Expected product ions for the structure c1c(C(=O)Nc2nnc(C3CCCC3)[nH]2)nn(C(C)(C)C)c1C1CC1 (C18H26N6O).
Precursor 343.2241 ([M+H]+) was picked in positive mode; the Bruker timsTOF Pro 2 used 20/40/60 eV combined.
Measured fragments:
S (over 30%) at m/z 135.0558,153.1141,287.1621,343.2248.
M (5 to 30%) at m/z 77.0389,191.1185,269.1514.
W (up to 5%) at m/z 179.0928.
